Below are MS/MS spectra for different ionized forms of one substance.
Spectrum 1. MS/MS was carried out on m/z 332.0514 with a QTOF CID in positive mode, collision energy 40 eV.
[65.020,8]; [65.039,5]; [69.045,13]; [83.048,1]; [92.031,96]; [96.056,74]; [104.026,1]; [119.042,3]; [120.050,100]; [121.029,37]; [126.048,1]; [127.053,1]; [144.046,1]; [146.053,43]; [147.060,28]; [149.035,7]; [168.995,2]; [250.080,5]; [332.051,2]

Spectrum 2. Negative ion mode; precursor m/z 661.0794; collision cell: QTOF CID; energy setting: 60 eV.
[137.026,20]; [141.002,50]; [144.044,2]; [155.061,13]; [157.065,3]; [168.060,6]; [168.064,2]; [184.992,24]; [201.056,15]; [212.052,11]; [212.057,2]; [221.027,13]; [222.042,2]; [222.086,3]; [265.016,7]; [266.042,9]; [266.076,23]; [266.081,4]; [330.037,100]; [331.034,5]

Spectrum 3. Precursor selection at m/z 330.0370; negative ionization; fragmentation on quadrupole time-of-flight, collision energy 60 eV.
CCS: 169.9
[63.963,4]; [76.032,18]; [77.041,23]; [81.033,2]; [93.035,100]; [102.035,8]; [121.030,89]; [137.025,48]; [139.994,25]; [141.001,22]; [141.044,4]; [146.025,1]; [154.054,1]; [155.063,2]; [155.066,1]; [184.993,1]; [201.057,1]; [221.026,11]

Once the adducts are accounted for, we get 331.0441 from 332.0514 as [M+H]+; 331.0433 from 661.0794 as [2M-H]-; 331.0443 from 330.0370 as [M-H]-.
Formula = C12H11F2N3O4S
Fragments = from the [M-H]- precursor, 141.001 C6H5O2S-, 121.030 C7H5O2-, 63.963 O2S-
Smiles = O=C(O)c1ccc(S(=O)(=O)Nc2cnn(CC(F)F)c2)cc1
